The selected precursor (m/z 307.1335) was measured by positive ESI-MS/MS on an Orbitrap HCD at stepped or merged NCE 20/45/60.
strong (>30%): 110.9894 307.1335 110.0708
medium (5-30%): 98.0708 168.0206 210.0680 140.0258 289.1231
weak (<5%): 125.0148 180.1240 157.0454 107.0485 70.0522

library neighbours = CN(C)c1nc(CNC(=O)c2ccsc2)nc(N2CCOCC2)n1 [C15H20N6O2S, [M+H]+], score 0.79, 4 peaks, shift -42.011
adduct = [M+H]+
candidate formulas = C13H18N6OS (-0.2 ppm), C15H21F3OS (-1.0 ppm), C14H24Cl2N2O (-1.1 ppm), C12H19F5O3 (+2.6 ppm); 21 CHNOPSFCl formulas within 5 ppm
formula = C13H18N6OS
neutral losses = H2O (water) to 289.1231
smiles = CN(C)c1nc(CNC(=O)c2ccsc2)nc(N(C)C)n1
